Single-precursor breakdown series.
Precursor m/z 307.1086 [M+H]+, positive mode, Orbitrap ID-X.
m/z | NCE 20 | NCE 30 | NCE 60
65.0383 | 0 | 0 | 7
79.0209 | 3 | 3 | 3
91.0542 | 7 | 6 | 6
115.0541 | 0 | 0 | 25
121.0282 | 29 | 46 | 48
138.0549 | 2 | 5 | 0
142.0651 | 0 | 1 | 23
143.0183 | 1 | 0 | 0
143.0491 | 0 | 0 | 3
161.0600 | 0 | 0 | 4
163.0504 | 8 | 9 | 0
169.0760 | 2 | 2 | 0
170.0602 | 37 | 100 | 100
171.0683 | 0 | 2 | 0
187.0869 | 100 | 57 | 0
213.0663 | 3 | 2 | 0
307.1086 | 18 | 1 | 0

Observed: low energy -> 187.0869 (C11H11N2O+) base peak; high energy -> 170.0602 (C11H8NO+) base peak.
Which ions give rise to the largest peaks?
187.0869 C11H11N2O+; 170.0602 C11H8NO+; 142.0651 C10H8N+; 121.0282 C7H5O2+; 115.0541 C9H7+
Empirical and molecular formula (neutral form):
C18H14N2O3
Canonical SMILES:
N(=Cc1c(O)ccc2ccccc12)NC(=O)c1ccccc1O
Identified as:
HNASH
